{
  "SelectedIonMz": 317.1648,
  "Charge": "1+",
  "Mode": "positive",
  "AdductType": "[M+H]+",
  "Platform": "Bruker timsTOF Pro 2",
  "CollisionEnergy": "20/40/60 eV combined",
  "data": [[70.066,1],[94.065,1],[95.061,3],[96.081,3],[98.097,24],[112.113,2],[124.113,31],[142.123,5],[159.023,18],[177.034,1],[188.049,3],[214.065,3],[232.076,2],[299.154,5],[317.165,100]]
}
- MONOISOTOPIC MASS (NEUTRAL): 316.1569
- Give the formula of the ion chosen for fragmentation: C13H25N4O3S+
- What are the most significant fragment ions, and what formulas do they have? 299.154 C13H23N4O2S+, 159.023 C5H7N2O2S+, 142.123 C8H16NO+, 124.113 C8H14N+, 98.097 C6H12N+
- m/z 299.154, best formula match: C13H23N4O2S+
- Which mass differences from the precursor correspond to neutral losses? H2O (water) to 299.154
- Formula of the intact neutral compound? C13H24N4O3S
- IHD? 4
- Substructure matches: alcohol; tertiary amine; sulfonamide; piperidine; imidazole
- What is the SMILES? Cc1nc(S(=O)(=O)NCC(O)CN2CCCCC2)cn1C
